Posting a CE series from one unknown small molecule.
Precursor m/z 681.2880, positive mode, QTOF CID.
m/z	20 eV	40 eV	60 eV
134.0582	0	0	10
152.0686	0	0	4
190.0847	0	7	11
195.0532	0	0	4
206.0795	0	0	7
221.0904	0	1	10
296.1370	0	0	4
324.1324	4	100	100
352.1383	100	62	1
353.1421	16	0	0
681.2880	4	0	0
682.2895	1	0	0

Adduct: [2M+Na]+. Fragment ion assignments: 352.1383 C16H19N5NaO3+, 190.0847 C9H13NNaO2+, 134.0582 C6H9NNaO+. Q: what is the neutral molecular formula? C16H19N5O3. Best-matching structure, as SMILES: CC(C(=O)N1CCC(C)(C(=O)O)C1)n1nnc(-c2ccccc2)n1.
